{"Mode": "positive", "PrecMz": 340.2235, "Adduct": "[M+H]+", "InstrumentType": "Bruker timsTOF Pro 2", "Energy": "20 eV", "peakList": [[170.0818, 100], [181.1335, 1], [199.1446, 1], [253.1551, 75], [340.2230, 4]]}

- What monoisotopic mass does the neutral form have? 339.2158
- what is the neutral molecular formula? C17H29N3O4
- Interpreted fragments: 253.1551 C13H21N2O3+, 170.0818 C8H12NO3+
- Functional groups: amide; lactam; piperazine; morpholine
- Proposed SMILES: CC(C)CN1CCN(C(=O)CCC(=O)N2CCOCC2)C(C)C1=O
